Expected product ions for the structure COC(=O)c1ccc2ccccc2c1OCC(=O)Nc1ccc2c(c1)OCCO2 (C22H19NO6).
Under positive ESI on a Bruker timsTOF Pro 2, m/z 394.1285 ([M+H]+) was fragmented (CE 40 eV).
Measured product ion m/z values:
334.108 0.07 C20H16NO4+
318.113 0.05 C20H16NO3+
192.066 0.18 C10H10NO3+
190.050 0.07 C10H8NO3+
171.045 0.08 C11H7O2+
164.071 1.00 C9H10NO2+
150.056 0.06 C8H8NO2+
137.059 0.05 C8H9O2+
Ion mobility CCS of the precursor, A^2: 191.0
